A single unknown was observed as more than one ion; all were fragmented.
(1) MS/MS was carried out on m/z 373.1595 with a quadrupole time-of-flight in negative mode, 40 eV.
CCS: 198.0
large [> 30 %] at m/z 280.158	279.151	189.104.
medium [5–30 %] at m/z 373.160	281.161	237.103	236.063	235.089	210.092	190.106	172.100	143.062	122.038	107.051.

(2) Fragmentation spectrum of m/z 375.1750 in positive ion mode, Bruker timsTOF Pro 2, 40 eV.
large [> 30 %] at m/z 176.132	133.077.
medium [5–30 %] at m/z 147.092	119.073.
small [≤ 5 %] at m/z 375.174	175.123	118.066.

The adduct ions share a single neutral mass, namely 374.1668 from 373.1595 as [M-H]-; 374.1677 from 375.1750 as [M+H]+.
1. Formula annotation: C20H26N2O3S
2. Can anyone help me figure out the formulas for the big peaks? from the [M+H]+ precursor, 176.132 C11H16N2+, 147.092 C9H11N2+, 133.077 C8H9N2+, 119.073 C8H9N+, 118.066 C8H8N+
3. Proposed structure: O(CC)c1ccc(S(=O)(=O)Nc2cccc3c2CN(CCC)C3)cc1C
